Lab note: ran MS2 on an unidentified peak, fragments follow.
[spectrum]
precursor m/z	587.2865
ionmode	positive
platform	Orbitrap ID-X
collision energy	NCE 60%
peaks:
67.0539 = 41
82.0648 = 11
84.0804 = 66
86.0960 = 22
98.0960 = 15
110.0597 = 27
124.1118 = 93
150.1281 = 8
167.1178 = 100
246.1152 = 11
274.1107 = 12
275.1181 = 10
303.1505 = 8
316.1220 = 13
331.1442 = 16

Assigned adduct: [M+H]+. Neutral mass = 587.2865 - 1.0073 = 586.2792 Da.
My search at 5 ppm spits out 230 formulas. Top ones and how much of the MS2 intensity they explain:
C33H38N4O6 +0.2 ppm, 100%
C32H44FN2O3PS -0.4 ppm, 100%
C31H40F2N4O3S +0.5 ppm, 100%
C24H40F2N10OS2 -0.6 ppm, 98%
C33H44ClFN2O2S -0.7 ppm, 100%
Result: C33H38N4O6 (+0.2 ppm, RDBE 17). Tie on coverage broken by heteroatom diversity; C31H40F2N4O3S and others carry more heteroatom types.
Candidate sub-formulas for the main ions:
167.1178 C9H15N2O+, loss of C24H24N2O5
124.1118 C8H14N+, loss of C25H25N3O6
110.0597 C6H8NO+, loss of C27H31N3O5
84.0804 C5H10N+, loss of C28H29N3O6; tetrahydropyridinium (piperidine type)
67.0539 C5H7+, loss of C28H32N4O6
Interpreted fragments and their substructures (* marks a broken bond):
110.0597 *C(=O)N1CCC(*)CC1
84.0804 *N1CCCCC1
67.0539 *CCCCC*
Assign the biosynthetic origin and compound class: Alkaloids / Tryptophan alkaloids
Compound: irinotecan. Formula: C33H38N4O6. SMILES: CCc1c2c(nc3ccc(OC(=O)N4CCC(N5CCCCC5)CC4)cc13)-c1cc3c(c(=O)n1C2)COC(=O)C3(O)CC.
